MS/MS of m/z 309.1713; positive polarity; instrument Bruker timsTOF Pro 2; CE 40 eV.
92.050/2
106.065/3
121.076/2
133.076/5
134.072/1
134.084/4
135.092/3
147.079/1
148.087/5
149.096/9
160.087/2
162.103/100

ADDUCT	[M+H]+
CANDIDATE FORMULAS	C18H20N4O (+1.0 ppm), C8H18F2N10O (+2.3 ppm), C17H24O5 (+5.4 ppm), C12H22F2N4O3 (-6.4 ppm), C18H25FOS (+9.8 ppm); 24 CHNOPSFCl formulas within 10 ppm
FORMULA	C18H20N4O
PRECURSOR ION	C18H21N4O+
SMILES	Cc1ncc2c(n1)CN(CC(=O)N1CCc3ccccc31)CC2
